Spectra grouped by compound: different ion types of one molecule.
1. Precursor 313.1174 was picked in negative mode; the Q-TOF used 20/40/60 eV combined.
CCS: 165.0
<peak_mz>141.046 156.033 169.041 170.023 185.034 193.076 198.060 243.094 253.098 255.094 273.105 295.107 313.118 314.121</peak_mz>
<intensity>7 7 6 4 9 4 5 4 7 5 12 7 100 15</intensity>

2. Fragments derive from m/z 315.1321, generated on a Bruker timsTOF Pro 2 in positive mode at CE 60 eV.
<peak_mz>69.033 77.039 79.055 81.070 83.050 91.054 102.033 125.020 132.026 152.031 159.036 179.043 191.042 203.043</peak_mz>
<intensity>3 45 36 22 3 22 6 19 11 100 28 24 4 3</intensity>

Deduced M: 314.1247 from 313.1174 as [M-H]-; 314.1248 from 315.1321 as [M+H]+.
{"formula": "C15H17F3N2O2", "fragments": "from the [M+H]+ precursor, 152.031 C8H4F2N+, 91.054 C7H7+, 81.070 C6H9+, 79.055 C6H7+, 77.039 C6H5+", "smiles": "C(O)CC1(CNc2cc(C#N)ccc2C(F)(F)F)CCOC1"}
